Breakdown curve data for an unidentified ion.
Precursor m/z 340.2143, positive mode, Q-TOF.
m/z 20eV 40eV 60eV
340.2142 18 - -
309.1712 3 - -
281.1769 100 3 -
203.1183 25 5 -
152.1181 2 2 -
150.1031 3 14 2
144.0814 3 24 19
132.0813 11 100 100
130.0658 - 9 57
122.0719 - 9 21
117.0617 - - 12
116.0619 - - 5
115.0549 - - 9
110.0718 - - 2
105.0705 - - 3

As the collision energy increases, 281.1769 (C17H21N4+) gives way to 132.0813 (C9H10N+) as the dominant ion.
Give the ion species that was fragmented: [M+H]+. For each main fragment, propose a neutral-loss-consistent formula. 281.1769 C17H21N4+; 203.1183 C12H15N2O+; 150.1031 C8H12N3+; 144.0814 C10H10N+; 132.0813 C9H10N+; 130.0658 C9H8N+; 122.0719 C6H8N3+. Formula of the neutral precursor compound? C19H25N5O. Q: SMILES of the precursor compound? CNC(=O)C1Cc2ccccc2CN1Cc1nnc(C2CCC2)n1C.
